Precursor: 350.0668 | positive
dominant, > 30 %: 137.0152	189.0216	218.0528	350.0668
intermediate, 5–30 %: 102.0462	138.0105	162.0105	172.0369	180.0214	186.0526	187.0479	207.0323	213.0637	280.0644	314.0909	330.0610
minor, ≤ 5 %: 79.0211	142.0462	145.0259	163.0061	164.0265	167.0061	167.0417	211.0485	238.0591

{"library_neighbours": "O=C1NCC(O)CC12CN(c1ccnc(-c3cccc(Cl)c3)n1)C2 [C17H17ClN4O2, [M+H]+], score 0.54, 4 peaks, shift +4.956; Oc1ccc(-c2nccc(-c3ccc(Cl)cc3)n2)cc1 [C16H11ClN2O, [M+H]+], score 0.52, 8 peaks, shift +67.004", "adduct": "[M+H]+", "formula": "C17H11ClF3N3", "fragments": "330.0610 C17H11ClF2N3+, 314.0909 C17H11F3N3+, 280.0644 C16H11ClN3+, 238.0591 C11H7F3N3+, 218.0528 C11H6F2N3+, 189.0216 C10H6ClN2+, 145.0259 C7H4F3+, 142.0462 C7H6F2N+", "neutral_losses": "FH (hydrogen fluoride) to 330.0610; ClH (hydrogen chloride) to 314.0909", "smiles": "FC(F)(F)c1ccc(Nc2nccc(-c3cccc(Cl)c3)n2)cc1", "instrument": "Orbitrap ID-X", "collision_energy": "merged NCE 20/60"}
